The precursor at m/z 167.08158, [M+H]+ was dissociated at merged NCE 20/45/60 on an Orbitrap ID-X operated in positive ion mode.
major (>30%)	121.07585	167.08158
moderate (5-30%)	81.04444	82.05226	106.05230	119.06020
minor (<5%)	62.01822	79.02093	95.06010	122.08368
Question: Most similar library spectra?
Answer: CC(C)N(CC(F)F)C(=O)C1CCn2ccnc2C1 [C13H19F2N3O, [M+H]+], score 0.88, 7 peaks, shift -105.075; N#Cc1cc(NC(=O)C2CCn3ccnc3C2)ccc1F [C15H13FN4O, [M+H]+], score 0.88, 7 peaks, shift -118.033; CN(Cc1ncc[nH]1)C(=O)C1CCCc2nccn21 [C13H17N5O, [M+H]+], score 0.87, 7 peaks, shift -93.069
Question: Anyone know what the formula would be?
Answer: C8H10N2O2
Question: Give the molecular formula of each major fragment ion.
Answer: 121.07585 C7H9N2+; 119.06020 C7H7N2+; 106.05230 C6H6N2+; 95.06010 C5H7N2+; 82.05226 C4H6N2+; 81.04444 C4H5N2+
Question: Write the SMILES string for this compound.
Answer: O=C(O)C1CCn2ccnc2C1
